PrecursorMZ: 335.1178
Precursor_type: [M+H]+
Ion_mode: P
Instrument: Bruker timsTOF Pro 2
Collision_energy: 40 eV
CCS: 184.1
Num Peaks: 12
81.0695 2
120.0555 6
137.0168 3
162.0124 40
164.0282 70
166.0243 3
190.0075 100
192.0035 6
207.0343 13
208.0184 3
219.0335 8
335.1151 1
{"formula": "C15H18N4O3S", "smiles": "O=C(NCC(O)C1CCOCC1)c1cnc(-c2ncccn2)s1"}
